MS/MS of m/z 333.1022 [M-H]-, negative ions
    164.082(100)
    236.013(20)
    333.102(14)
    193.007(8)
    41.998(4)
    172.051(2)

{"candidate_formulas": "C15H18N4O3S (-1.5 ppm), C8H21ClFN6O3P (+2.8 ppm), C11H21ClF2N2O5 (-3.7 ppm), C15H21ClF2N2S (+3.8 ppm); 37 CHNOPSFCl formulas within 5 ppm", "formula": "C15H18N4O3S", "smiles": "CCC(C#N)(CC)c1nc(Cc2cccc(S(N)(=O)=O)c2)no1", "instrument": "Orbitrap ID-X", "collision_energy": "30% (normalized)"}
